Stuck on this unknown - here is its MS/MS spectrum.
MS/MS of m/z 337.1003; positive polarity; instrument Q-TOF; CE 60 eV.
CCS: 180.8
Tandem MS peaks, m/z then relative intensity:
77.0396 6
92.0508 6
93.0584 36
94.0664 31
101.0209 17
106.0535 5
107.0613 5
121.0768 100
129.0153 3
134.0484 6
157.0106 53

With [M+H]+ as the ion type, we get M = 337.1003 - 1.0073 = 336.0930.
95 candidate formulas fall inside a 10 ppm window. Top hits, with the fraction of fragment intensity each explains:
C11H12N8O5 -0.1 ppm, 100%
C13H15F3N2O5 -0.8 ppm, 100%
C16H14F2N2O4 +2.6 ppm, 100%
C10H16N4O9 +3.9 ppm, 100%
C10H16F4N2O6 -4.2 ppm, 100%
Coverage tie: C16H14F2N2O4 and C11H12N8O5. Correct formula C16H14F2N2O4, mass error +2.6 ppm, RDBE 10.
Sub-formulas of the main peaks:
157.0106 C7H3F2O2+, loss of C9H12N2O2
101.0209 C5H3F2+, loss of C11H12N2O4
Correct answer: COC(=O)N(C)c1ccc(NC(=O)c2c(O)cc(F)cc2F)cc1 with formula C16H14F2N2O4
